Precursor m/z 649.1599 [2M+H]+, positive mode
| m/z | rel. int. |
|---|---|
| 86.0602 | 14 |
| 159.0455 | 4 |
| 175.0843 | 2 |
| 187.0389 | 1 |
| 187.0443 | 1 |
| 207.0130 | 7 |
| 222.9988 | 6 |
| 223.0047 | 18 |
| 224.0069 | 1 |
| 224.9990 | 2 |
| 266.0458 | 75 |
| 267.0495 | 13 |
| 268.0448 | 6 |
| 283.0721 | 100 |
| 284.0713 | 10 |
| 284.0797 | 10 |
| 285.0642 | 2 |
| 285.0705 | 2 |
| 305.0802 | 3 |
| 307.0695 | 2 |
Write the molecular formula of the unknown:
C12H15F3N2O3S
Which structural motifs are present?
amide, sulfonamide, benzene ring, trifluoromethyl
Annotation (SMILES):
CC(=O)NCCNS(=O)(=O)c1ccc(C)c(C(F)(F)F)c1
Which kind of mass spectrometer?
Bruker timsTOF Pro 2
Collision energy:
60 eV
CCS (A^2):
229.4
